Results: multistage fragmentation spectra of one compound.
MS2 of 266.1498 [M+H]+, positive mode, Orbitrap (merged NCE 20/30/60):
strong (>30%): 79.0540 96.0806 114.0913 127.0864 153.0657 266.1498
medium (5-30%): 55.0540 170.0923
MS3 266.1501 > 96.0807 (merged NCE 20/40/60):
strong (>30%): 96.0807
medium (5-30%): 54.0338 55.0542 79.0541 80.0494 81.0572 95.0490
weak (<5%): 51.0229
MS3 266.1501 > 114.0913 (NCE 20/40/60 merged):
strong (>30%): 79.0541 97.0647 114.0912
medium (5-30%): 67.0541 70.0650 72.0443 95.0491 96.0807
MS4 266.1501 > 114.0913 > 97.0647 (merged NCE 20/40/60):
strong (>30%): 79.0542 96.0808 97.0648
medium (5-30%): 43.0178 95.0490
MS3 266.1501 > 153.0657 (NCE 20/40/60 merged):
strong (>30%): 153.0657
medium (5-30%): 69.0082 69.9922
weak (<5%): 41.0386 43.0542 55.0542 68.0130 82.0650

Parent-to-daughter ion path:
C13H20N3O3+ -(C7H10N2O3)-> C6H10N+
C13H20N3O3+ -(C7H8N2O2)-> C6H12NO+ -(H3N)-> C6H9O+
C13H20N3O3+ -(C6H11NO)-> C7H9N2O2+
FORMULA: C13H19N3O3
SMILES: CC(C)c1cc(NC(=O)NC2CC3CCC2O3)no1
